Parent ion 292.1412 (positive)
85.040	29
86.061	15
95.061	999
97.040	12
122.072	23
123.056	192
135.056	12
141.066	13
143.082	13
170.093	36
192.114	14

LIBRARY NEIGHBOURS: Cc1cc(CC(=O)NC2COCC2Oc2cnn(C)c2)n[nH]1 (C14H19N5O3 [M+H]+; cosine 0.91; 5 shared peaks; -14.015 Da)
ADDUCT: [M+H]+
CANDIDATE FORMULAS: C13H17N5O3 (+2.7 ppm), C11H22N3O4P (-3.0 ppm), C8H18ClN9O (+5.6 ppm), C13H17F4N3 (-6.7 ppm); 18 CHNOPSFCl formulas within 10 ppm
FORMULA: C13H17N5O3
FRAGMENTS: 170.093 C7H12N3O2+; 123.056 C6H7N2O+; 95.061 C5H7N2+
SMILES: Cn1ccc(CC(=O)NC2COCC2Oc2cn[nH]c2)n1
NAME: 2-(1-methyl-1H-pyrazol-3-yl)-N-[(3S,4S)-4-(1H-pyrazol-4-yloxy)oxolan-3-yl]acetamide
INSTRUMENT: Bruker timsTOF Pro 2
COLLISION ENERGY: 40 eV
CCS: 164.0
